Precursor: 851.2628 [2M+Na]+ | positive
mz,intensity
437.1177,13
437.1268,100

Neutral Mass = 414.1362
Formula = C20H22N4O4S
Smiles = CNC(=O)C(NC(=O)c1sc2nc(COC)nc(OC)c2c1C)c1ccccc1
Instrument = Bruker timsTOF Pro 2
Collision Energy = 20/40/60 eV combined
Ccs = 275.8
